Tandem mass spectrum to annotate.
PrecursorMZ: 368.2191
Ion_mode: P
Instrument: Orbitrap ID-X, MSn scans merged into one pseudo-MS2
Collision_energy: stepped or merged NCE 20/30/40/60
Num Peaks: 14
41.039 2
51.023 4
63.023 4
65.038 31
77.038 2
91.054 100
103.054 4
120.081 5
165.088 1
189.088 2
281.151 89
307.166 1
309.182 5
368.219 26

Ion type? [M+H]+. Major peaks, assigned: 309.182 C17H21N6+, 281.151 C15H17N6+, 91.054 C7H7+, 65.038 C5H5+, 51.023 C4H3+. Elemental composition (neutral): C19H25N7O. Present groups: alcohol, tertiary amine, benzene ring, piperazine, pyrazole, pyrimidine. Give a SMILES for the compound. Cn1ncc2c(NCc3ccccc3)nc(N3CCN(CCO)CC3)nc21.
